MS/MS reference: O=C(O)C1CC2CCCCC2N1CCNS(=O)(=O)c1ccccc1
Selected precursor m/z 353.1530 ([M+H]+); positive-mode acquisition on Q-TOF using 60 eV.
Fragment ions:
# Ion m/z	rel. int.	assignment
77.0391	100	C6H5+
79.0546	13	C6H7+
81.0704	17	C6H9+
124.1124	6	C8H14N+
136.1129	7	C9H14N+
141.0011	20	C6H5O2S+
176.1182	5
184.0433	7	C8H10NO2S+
Ion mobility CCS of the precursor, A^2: 179.0
